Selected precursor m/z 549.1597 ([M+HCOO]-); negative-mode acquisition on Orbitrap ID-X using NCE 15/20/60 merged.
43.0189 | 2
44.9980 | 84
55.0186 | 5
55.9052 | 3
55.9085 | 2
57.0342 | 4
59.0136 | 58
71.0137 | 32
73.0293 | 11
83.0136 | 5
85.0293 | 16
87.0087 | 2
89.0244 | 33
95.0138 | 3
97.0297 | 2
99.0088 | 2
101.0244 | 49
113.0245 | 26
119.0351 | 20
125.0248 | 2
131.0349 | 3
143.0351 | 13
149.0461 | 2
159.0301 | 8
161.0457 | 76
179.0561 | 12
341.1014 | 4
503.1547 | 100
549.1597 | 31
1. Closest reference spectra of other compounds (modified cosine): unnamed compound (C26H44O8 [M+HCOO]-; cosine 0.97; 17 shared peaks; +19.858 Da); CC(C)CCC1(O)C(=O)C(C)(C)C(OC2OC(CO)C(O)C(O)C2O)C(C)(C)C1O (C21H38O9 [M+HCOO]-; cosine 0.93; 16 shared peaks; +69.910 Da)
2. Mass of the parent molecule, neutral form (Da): 504.1632
3. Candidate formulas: C16H27F3N6O7S (+0.2 ppm), C38H20N2 (-2.3 ppm), C25H27F3N4S2 (-2.8 ppm), C25H28O11 (-3.3 ppm), C22H22F6N4O3 (+3.7 ppm); 219 CHNOPSFCl formulas within 5 ppm
4. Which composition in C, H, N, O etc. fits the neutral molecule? C25H28O11
5. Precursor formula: C26H29O13-
6. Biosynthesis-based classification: Shikimates and Phenylpropanoids; Lignans
7. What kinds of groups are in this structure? alcohol; methoxy; glycoside; benzene ring; furan
8. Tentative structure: COc1cc(C(O)CCOC2OC(CO)C(O)C(O)C2O)cc2cc(-c3ccc4c(c3)OCO4)oc12
